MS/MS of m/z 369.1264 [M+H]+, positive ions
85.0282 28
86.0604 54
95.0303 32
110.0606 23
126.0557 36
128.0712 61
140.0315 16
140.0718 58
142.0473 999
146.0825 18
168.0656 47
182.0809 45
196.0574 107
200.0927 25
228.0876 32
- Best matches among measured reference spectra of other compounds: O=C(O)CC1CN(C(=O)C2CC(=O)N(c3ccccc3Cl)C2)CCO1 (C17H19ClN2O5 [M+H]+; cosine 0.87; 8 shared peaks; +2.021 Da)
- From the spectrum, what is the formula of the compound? C17H18F2N2O5
- Best-matching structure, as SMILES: O=C(O)CC1CN(C(=O)C2CC(=O)N(c3ccc(F)cc3F)C2)CCO1
- Instrument: Bruker timsTOF Pro 2
- CE: 40 eV
- CCS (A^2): 181.9
